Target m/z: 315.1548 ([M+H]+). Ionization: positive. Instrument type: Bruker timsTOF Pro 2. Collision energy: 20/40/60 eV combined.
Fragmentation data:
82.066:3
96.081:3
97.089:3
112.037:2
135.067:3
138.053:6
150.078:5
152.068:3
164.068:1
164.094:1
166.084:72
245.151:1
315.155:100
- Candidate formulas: C12H24F2N2O3S (-0.1 ppm), C17H27ClOS (+1.3 ppm), C10H19ClN10 (-2.4 ppm), C13H17F3N6 (+2.7 ppm), C8H20F2N8OS (+8.4 ppm); 38 CHNOPSFCl formulas within 10 ppm
- Formula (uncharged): C13H17F3N6
- What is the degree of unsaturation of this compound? 7
- Output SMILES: Cc1nnc2ccc(NC3CCC(C(F)(F)F)N(C)C3)nn12
